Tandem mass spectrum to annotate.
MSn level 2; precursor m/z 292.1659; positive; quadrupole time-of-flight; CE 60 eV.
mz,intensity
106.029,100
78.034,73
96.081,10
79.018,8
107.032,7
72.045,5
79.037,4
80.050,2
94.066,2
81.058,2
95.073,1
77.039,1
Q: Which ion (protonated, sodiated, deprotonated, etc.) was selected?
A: [M+H]+
Q: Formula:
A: C15H21N3O3
Q: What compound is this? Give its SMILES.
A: CN(C)C(=O)CC1(O)CCCN(Cc2ccc(C#N)o2)C1
